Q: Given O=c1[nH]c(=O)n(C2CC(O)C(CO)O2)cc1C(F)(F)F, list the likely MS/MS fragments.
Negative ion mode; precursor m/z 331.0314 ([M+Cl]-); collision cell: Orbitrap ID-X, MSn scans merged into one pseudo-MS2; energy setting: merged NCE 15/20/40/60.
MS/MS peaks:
over 30% at m/z 41.9983 [CNO-] 159.0007 179.0067 295.0536 [C10H10F3N2O5-].
5 to 30% at m/z 180.0272 252.0480 [C9H9F3NO4-].
up to 5% at m/z 66.0347 116.0315.
